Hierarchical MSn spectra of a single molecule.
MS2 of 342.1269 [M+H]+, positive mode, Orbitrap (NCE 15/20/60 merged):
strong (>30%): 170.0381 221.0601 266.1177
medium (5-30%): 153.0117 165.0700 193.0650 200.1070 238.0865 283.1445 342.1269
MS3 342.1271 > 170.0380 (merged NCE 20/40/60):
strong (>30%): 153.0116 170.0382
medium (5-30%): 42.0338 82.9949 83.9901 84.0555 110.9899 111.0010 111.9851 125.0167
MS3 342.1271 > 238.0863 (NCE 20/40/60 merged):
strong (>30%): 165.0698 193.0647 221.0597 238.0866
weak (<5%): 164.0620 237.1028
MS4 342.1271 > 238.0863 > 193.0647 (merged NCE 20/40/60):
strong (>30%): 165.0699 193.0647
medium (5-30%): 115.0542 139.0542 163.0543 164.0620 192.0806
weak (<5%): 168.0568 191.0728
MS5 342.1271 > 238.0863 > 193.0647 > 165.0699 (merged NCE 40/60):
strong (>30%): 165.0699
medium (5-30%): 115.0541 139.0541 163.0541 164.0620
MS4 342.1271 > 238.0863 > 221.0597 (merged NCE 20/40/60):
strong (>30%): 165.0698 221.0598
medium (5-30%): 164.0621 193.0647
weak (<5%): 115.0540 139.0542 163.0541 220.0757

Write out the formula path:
C18H20N3O2S+ -(C12H12O)-> C6H8N3OS+
C18H20N3O2S+ -(C3H8N2S)-> C15H12NO2+ -(CH3NO)-> C14H9O+ -(CO)-> C13H9+
C18H20N3O2S+ -(C3H8N2S)-> C15H12NO2+ -(H3N)-> C15H9O2+
FORMULA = C18H19N3O2S
SMILES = CCOc1ccc2ccccc2c1C1NC(=S)NC(C)=C1C(N)=O
